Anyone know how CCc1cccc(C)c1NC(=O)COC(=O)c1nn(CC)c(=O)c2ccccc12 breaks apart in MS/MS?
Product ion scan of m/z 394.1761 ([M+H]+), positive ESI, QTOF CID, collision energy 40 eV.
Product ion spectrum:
201.066 (536, C11H9N2O2+), 173.072 (255, C10H9N2O+), 145.040 (145, C8H5N2O+), 130.029 (999, C8H4NO+), 102.035 (66, C7H4N+)
CCS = 190.5
